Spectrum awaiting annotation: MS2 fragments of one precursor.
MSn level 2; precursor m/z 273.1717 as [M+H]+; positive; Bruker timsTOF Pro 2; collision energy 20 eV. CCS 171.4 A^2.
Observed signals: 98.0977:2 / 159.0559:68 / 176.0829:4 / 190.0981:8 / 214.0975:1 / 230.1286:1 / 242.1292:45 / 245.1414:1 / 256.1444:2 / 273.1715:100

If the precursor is [M+H]+, then M = 273.1717 - 1.0073 = 272.1644 Da.
11 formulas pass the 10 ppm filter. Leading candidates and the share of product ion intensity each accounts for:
C7H22ClFN8 +1.6 ppm, 90%
C12H21FN4O2 -1.6 ppm, 37%
C15H20N4O +2.6 ppm, 98%
C10H20F4N4 +7.4 ppm, 43%
C8H17FN10 +8.3 ppm, 37%
Final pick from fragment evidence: C15H20N4O, at +2.6 ppm, RDBE 8.
Assign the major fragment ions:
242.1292 C14H16N3O+, loss of methylamine (CH5N)
190.0981 C10H12N3O+, loss of C5H9N
176.0829 C9H10N3O+, loss of C6H11N
159.0559 C9H7N2O+, loss of C6H14N2
Candidate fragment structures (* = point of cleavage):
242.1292 *C1(N(C)C(=O)c2ccn3cc(C)nc3c2)CCC1
190.0981 *N(C)C(=O)c1ccn2cc(C)nc2c1
159.0559 *C(=O)c1ccn2cc(C)nc2c1
Hence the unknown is Cc1cn2ccc(C(=O)N(C)C3(CN)CCC3)cc2n1, corresponding to C15H20N4O.
